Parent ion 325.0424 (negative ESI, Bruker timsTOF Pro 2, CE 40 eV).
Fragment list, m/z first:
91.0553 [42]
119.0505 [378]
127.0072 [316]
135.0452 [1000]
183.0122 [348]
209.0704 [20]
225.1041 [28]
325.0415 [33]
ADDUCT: [M-H]-
FORMULA: C14H15ClN2O3S
SMILES: c1(C)cc(C)c(OC)cc1S(=O)(=O)Nc1ccc(Cl)cn1
